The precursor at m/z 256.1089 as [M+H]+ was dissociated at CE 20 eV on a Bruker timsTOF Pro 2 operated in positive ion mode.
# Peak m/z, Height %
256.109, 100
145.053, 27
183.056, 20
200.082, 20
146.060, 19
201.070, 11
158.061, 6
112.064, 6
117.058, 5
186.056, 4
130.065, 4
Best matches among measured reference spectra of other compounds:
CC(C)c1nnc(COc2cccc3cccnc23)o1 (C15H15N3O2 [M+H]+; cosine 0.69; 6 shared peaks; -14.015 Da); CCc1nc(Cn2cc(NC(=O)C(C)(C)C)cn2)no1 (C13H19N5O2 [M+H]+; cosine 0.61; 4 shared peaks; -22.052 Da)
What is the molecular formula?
C14H13N3O2
Functional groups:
benzene ring; pyridine
Predicted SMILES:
CCc1nnc(COc2cnc3ccccc3c2)o1
Molecule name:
3-[(5-ethyl-1,3,4-oxadiazol-2-yl)methoxy]quinoline
